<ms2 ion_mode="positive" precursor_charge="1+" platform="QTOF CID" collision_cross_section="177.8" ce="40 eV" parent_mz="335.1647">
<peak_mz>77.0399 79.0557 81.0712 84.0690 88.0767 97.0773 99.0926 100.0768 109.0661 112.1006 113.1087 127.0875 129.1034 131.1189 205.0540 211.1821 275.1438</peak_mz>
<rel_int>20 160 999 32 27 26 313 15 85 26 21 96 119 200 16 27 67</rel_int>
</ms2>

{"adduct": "[M+H]+", "formula": "C14H26N2O5S", "smiles": "COC(=O)C1(CS(=O)(=O)N2CCN(CCO)CC2)CCCC1", "name": "methyl 1-({[4-(2-hydroxyethyl)piperazin-1-yl]sulfonyl}methyl)cyclopentane-1-carboxylate"}
